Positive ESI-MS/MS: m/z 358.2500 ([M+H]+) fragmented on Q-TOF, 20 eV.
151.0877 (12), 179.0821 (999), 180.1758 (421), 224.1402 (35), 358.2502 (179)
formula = C21H31N3O2
smiles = CCN(C(=O)CCc1c(C)nc(C)[nH]c1=O)C1C2CC3CC(C2)CC1C3
name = N-(adamantan-2-yl)-3-(2,4-dimethyl-6-oxo-1,6-dihydropyrimidin-5-yl)-N-ethylpropanamide
